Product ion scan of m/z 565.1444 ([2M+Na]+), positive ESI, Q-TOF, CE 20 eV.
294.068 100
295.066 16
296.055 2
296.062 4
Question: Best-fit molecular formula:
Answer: C14H13N3OS
Question: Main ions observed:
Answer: 294.068 C14H13N3NaOS+
